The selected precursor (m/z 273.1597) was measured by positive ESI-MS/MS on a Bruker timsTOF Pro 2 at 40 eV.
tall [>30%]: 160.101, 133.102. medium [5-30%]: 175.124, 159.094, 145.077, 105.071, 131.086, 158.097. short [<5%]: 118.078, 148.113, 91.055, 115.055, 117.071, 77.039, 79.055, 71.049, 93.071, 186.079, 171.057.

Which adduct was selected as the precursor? [M+H]+. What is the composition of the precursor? C16H21N2O2+. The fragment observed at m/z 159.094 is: C10H11N2+. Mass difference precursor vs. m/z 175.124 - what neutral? C5H6O2. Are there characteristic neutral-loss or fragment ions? 91.055 = benzyl/tropylium. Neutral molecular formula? C16H20N2O2. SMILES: Cc1cc(C)c(Cc2noc(C3CCCO3)n2)c(C)c1. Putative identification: 5-[(2S)-oxolan-2-yl]-3-[(2,4,6-trimethylphenyl)methyl]-1,2,4-oxadiazole.
